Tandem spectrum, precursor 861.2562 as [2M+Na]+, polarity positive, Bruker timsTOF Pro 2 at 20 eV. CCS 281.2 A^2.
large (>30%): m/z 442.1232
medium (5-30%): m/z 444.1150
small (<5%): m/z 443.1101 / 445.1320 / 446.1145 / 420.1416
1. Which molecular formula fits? C20H25N3O3S2
2. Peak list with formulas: 442.1232 C20H25N3NaO3S2+
